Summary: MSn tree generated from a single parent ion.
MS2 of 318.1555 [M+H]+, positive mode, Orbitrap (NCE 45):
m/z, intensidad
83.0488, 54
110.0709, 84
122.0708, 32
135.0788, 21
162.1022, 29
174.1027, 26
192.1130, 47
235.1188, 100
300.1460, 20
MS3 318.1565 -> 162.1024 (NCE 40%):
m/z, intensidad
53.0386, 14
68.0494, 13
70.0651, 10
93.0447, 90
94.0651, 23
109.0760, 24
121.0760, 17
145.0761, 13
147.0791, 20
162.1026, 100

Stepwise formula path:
C15H20N5O3+ -(C6H8N2O3)-> C9H12N3+
- Identify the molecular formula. C15H19N5O3
- Predicted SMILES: Cc1nccc(NC2COCCC2NC(=O)c2cc(C)on2)n1
